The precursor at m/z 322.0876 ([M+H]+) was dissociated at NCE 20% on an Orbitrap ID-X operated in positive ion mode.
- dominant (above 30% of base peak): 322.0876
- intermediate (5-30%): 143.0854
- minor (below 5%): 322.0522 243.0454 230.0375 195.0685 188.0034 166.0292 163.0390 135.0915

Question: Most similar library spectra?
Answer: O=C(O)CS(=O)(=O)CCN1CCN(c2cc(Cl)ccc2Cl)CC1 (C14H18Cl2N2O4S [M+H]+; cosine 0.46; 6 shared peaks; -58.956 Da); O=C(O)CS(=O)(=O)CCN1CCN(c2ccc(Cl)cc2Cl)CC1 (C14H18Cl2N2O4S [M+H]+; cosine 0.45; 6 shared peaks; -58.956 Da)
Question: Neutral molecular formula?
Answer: C16H17Cl2N3
Question: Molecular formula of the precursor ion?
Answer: C16H18Cl2N3+
Question: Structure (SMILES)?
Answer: Clc1cccc(N2CCN(Cc3ccncc3)CC2)c1Cl
